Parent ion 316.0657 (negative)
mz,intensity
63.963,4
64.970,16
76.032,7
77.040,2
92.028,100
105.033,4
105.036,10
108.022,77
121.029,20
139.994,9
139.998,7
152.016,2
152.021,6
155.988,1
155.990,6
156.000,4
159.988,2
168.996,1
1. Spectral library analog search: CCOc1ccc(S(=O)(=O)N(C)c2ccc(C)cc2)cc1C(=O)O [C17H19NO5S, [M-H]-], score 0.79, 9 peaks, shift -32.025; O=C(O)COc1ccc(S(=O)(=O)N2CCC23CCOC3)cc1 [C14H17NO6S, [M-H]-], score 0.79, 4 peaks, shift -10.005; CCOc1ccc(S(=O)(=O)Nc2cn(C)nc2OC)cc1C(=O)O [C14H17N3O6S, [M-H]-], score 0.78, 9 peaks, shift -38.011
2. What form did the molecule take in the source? [M-H]-
3. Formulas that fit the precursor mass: C15H13FN3O2P (+0.1 ppm), C13H16FNO5S (-1.1 ppm), C14H17F2NOS2 (+3.2 ppm), C9H9F6N5O (+5.8 ppm); 58 CHNOPSFCl formulas within 10 ppm
4. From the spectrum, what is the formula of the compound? C13H16FNO5S
5. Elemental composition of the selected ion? C13H15FNO5S-
6. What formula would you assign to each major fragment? 139.994 C6H4O2S-, 121.029 C7H5O2-, 108.022 C6H4O2-, 105.033 C7H5O-, 76.032 C6H4-, 64.970 HO2S-, 63.963 O2S-
7. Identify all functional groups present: carboxylic acid, sulfonamide, benzene ring, pyrrolidine
8. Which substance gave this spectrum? 2-ethoxy-5-{[(3R)-3-fluoropyrrolidin-1-yl]sulfonyl}benzoic acid
9. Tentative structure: CCOc1ccc(S(=O)(=O)N2CCC(F)C2)cc1C(=O)O
10. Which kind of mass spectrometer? Bruker timsTOF Pro 2
11. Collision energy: 60 eV
12. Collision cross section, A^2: 168.3
